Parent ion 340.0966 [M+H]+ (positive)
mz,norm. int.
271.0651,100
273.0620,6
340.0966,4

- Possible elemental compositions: C11H18FN3O6S (-2.1 ppm), C15H13N7OS (-2.7 ppm), C15H18FN3OS2 (+5.3 ppm); 86 CHNOPSFCl formulas within 10 ppm
- Deduce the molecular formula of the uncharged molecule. C15H13N7OS
- Formula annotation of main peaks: 271.0651 C13H11N4OS+
- Compound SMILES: O=c1[nH]c(SCCn2cncn2)nc2c1cnn2-c1ccccc1
- What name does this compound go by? 1-phenyl-6-{[2-(1H-1,2,4-triazol-1-yl)ethyl]sulfanyl}-1H,4H,5H-pyrazolo[3,4-d]pyrimidin-4-one
- MS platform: Bruker timsTOF Pro 2
- Which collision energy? 20 eV
- Collision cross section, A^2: 172.6
